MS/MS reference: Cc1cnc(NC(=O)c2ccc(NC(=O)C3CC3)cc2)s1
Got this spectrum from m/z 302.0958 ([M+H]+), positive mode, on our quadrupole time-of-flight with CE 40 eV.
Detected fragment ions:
abundant (> 30 %): m/z 120.0454 [C7H6NO+]
less abundant (5–30 %): m/z 92.0502 [C6H6N+] 188.0715 [C11H10NO2+]
low abundance (≤ 5 %): m/z 69.0339 [C4H5O+] 121.0293
CCS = 176.3
